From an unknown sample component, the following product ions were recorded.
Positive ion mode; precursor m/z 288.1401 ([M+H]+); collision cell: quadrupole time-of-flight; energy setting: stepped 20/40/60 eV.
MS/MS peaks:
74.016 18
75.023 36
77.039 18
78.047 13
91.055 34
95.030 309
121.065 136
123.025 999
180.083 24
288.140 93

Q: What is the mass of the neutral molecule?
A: 287.1322
Q: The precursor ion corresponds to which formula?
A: C17H19FNO2+
Q: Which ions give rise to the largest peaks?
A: 123.025 C7H4FO+, 95.030 C6H4F+, 91.055 C7H7+, 75.023 C6H3+
Q: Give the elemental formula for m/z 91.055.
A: C7H7+
Q: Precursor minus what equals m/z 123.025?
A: C10H15NO
Q: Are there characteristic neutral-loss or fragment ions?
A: 91.055 = benzyl/tropylium
Q: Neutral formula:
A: C17H18FNO2
Q: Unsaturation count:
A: 9
Q: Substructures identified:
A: amide, methoxy, benzene ring, aryl fluoride
Q: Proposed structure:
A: COc1ccc(CCCNC(=O)c2ccc(F)cc2)cc1
